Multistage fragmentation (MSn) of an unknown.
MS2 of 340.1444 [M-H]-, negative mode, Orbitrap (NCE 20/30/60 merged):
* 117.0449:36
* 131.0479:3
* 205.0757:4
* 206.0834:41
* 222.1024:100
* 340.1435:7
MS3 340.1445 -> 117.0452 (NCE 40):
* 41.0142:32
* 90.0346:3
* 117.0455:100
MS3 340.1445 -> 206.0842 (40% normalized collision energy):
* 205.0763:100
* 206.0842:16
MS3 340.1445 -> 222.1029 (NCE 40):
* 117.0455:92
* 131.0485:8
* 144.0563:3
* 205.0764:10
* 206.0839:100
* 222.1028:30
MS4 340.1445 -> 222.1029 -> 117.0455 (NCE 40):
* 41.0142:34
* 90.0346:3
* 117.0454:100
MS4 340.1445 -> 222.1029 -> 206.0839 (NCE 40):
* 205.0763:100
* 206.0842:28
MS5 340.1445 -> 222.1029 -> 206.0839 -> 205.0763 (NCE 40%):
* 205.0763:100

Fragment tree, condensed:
C22H18N3O- -(C15H13NO)-> C7H5N2-
C22H18N3O- -(C8H8NO)-> C14H10N2-
C22H18N3O- -(C8H6O)-> C14H12N3- -(C7H7N)-> C7H5N2-
C22H18N3O- -(C8H6O)-> C14H12N3- -(H2N)-> C14H10N2- -(H)-> C14H9N2-
Based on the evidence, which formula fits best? C22H19N3O. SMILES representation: [nH]1c(C(NC(=O)Cc2ccccc2)c2ccccc2)nc2ccccc12.
